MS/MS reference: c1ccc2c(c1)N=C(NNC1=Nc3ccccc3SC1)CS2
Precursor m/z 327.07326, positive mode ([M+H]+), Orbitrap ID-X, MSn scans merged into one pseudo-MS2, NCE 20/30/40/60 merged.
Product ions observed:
65.03848 15
68.97925 2
77.03845 4 C6H5+
80.04932 3
95.04898 5
109.01050 24 C6H5S+
119.06019 3 C7H7N2+
124.02130 9
136.02138 85 C7H6NS+
146.00575 2 C8H4NS+
163.03231 100 C8H7N2S+
164.04011 5 C8H8N2S+
327.07283 51 C16H15N4S2+
